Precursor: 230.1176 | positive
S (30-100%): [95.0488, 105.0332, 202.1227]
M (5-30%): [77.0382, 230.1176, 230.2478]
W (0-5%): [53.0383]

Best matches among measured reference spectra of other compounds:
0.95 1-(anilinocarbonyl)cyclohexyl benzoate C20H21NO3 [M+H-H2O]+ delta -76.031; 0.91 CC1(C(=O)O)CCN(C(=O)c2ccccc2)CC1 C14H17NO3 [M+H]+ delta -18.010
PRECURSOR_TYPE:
[M+H-H2O]+
Which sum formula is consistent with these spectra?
C14H17NO3
Which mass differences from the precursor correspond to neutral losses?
CO (carbon monoxide) to 202.1227
Any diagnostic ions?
105.0332 = benzoyl, 77.0382 = phenyl
SMILES:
c1cccc(C(=O)N2CCCC(C)(C(=O)O)C2)c1
Which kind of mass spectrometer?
Orbitrap ID-X
Collision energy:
NCE 15/20/60 merged
